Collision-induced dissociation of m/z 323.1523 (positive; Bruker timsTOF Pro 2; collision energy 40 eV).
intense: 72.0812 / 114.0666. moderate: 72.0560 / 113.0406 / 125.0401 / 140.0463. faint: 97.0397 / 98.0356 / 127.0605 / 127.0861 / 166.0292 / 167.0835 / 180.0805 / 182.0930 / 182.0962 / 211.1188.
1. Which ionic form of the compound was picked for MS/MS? [M+H]+
2. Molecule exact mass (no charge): 322.1441
3. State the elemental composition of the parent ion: C15H20FN4O3+
4. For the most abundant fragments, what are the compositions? 114.0666 C4H8N3O+; 113.0406 C6H6FO+; 72.0812 C4H10N+
5. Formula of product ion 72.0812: C4H10N+
6. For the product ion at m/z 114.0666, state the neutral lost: C11H12FNO2
7. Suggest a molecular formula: C15H19FN4O3
8. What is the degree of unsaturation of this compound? 8
9. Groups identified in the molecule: urea, benzene ring, aryl fluoride
10. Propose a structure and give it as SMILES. CCC(CNC(=O)NCc1noc(C)n1)Oc1cccc(F)c1
